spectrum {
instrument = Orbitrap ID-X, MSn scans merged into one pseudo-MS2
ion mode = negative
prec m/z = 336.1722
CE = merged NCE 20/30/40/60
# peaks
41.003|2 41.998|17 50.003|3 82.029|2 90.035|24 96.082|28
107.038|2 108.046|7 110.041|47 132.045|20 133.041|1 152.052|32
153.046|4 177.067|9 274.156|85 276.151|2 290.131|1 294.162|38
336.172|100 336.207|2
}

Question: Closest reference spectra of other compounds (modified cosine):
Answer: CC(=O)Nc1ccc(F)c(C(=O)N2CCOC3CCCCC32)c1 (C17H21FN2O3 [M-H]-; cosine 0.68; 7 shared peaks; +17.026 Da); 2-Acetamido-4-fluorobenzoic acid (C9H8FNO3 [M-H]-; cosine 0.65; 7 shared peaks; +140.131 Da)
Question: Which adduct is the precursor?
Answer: [M-H]-
Question: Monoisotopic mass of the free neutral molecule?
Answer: 337.1802
Question: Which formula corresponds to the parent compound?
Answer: C17H24FN3O3
Question: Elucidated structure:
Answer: CCC(CO)N1CCN(C(=O)c2cc(NC(C)=O)ccc2F)CC1
